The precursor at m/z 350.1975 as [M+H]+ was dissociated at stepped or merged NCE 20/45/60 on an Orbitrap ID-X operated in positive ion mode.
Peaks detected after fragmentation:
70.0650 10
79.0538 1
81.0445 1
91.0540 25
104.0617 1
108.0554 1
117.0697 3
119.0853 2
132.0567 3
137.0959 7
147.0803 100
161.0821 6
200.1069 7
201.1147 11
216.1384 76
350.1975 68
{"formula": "C20H23N5O", "smiles": "CC(C)c1ccc(C(=O)N2CCN(c3cccc4nncn34)CC2)cc1", "name": "1-[4-(propan-2-yl)benzoyl]-4-{[1,2,4]triazolo[4,3-a]pyridin-5-yl}piperazine"}
